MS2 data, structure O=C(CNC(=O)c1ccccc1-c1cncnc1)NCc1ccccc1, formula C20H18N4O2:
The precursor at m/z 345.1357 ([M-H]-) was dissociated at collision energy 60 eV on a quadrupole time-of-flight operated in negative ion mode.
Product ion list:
MEDIUM: [128.051; 155.061; 169.039]
STRONG: [154.052; 167.062; 183.058; 195.056; 196.052]
